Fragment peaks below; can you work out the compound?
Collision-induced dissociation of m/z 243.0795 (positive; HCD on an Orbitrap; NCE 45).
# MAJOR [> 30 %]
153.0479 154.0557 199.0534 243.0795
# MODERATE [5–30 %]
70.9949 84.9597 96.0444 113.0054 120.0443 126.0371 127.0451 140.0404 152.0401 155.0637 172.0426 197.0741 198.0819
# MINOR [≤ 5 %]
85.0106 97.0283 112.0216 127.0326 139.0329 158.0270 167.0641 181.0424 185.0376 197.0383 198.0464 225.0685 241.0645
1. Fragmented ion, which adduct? [M+H]+
2. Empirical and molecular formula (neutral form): C10H14N2O3S
3. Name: 2-[4-methyl-2-(morpholin-4-yl)-1,3-thiazol-5-yl]acetic acid
4. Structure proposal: Cc1nc(N2CCOCC2)sc1CC(=O)O
